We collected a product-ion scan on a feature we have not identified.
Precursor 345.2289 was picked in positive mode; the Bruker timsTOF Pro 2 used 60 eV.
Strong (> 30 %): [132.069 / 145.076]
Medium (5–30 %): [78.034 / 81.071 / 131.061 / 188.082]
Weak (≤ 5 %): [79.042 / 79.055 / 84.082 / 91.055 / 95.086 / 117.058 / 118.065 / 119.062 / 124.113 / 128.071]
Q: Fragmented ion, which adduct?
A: [M+H]+
Q: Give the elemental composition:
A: C19H28N4O2
Q: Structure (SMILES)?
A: CC(C)CC1(CO)CCCN1C(=O)NCCc1cn2ccccc2n1
